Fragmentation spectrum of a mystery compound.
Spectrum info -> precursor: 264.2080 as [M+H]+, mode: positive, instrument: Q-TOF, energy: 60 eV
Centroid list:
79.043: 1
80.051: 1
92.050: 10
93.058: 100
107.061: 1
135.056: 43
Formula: C15H25N3O
Smiles: CC(C)CN(CC(C)C)C(=O)NCc1cccnc1
Name: 3,3-bis(2-methylpropyl)-1-[(pyridin-3-yl)methyl]urea
